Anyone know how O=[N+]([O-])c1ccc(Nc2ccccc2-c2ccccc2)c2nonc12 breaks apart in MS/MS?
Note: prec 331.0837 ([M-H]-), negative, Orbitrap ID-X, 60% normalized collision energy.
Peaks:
mz: [41.9984, 50.0034, 64.0191, 116.0254, 193.0769, 208.0514, 256.0876, 284.0822]
intensity: [139, 138, 126, 1000, 185, 148, 151, 303]
